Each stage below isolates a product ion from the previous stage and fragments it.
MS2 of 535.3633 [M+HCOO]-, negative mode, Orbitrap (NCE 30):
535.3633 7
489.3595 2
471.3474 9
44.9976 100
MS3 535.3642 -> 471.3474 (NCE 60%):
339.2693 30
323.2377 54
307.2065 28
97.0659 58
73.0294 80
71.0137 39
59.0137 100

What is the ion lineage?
C31H51O7- -(CH4O3)-> C30H47O4-
1. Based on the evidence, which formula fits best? C30H50O5
2. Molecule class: Prenol lipids
3. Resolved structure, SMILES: CC12CCC3C(C)(C)C(=O)CCC3(C)C1C(O)CC1=C(C(C)CC(O)C(O)C(C)(C)O)CCC12C
4. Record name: Alisol A
5. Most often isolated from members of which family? Alismataceae
